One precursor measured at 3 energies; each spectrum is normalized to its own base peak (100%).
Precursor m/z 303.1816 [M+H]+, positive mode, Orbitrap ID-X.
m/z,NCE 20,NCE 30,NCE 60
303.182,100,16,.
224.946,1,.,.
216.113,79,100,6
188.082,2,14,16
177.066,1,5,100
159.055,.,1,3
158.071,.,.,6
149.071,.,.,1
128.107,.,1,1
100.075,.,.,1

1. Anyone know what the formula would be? C16H22N4O2
2. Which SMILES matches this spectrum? Cc1ccn2cc(C(=O)NCCCN3CCOCC3)nc2c1
